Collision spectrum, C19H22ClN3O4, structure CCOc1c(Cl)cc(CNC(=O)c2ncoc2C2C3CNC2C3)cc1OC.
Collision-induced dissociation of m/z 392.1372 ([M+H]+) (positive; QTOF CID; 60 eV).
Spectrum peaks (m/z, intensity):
m/z: 77.039, 121.029, 128.003, 141.011, 155.998, 171.021
Abundance: 5, 12, 27, 2, 39, 100
ann: C6H5+, C7H5O2+, -, C7H6ClO+, -, C8H8ClO2+
